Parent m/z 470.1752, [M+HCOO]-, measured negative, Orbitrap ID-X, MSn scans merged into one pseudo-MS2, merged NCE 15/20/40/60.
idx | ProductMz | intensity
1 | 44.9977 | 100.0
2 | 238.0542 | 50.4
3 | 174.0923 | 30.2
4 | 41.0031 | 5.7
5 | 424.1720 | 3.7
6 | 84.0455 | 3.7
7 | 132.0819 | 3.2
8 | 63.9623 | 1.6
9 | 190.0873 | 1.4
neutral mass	425.1773
formula	C23H27N3O3S
fragments	424.1720 C23H26N3O3S-, 238.0542 C11H12NO3S-, 174.0923 C11H12NO-, 132.0819 C9H10N-, 84.0455 C4H6NO-, 41.0031 C2HO-
smiles	C1CCc2ccc(S(=O)(=O)N(Cc3ccc(C#N)cc3)CC(C)C)cc2N1C(C)=O
